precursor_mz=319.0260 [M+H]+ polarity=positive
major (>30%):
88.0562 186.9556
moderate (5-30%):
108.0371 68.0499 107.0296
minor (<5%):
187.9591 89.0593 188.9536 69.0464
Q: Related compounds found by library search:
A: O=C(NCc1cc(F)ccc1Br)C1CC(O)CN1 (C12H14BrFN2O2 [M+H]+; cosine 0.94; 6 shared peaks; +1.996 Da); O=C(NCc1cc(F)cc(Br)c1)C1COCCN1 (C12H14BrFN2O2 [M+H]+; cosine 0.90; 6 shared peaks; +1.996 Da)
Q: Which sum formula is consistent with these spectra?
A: C12H13BrF2N2O
Q: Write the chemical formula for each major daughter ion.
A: 186.9556 C7H5BrF+, 108.0371 C7H5F+, 88.0562 C4H7FN+
Q: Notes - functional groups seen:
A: amide, secondary amine, benzene ring, pyrrolidine, aryl fluoride, aryl bromide
Q: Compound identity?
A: (2R,4S)-N-[(2-bromo-5-fluorophenyl)methyl]-4-fluoropyrrolidine-2-carboxamide
Q: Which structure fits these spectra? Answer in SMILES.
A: O=C(NCc1cc(F)ccc1Br)C1CC(F)CN1
Q: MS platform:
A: Bruker timsTOF Pro 2
Q: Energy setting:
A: 60 eV
Q: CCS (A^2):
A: 163.8
